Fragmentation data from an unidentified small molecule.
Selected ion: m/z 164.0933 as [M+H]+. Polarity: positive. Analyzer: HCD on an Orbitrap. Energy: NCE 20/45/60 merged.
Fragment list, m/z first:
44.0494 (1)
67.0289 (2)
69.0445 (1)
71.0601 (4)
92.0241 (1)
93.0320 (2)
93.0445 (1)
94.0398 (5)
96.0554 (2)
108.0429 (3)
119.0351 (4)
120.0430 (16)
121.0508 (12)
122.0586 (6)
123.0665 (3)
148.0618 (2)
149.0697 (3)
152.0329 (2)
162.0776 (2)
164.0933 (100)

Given [M+H]+, one obtains M = 164.0933 - 1.0073 = 163.0860 Da.
Unambiguously C7H9N5: the only formula within 5 ppm (+1.4 ppm, RDBE 6).
Product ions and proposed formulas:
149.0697 C6H7N5+, loss of a methyl radical (CH3)
121.0508 C5H5N4+, loss of C2H5N
120.0430 C5H4N4+, loss of C2H6N
119.0351 C5H3N4+, loss of dimethylamine or ethylamine (C2H7N)
The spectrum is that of 6-dimethylaminopurine, C7H9N5, SMILES CN(C)c1ncnc2nc[nH]c12.
